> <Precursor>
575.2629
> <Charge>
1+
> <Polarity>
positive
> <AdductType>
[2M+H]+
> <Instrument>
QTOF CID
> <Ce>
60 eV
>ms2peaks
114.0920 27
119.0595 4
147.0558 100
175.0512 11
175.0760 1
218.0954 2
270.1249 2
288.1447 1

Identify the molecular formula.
C15H17N3O3
Canonical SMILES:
O=C(Cn1c(=O)[nH]c2ccccc21)N1CCOCC12CC2
